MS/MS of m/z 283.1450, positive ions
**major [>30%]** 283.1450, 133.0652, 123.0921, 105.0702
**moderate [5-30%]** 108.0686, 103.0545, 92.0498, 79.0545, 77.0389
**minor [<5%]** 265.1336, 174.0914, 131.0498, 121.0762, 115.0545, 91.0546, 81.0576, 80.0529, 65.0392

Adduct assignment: [M+H]+. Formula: C17H18N2O2. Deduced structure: Cc1cccc(N(C)C(=O)C2CCOc3ccccc32)n1. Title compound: N-methyl-N-(6-methylpyridin-2-yl)-3,4-dihydro-2H-1-benzopyran-4-carboxamide. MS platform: Bruker timsTOF Pro 2. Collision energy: stepped 20/40/60 eV. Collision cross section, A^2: 165.3.
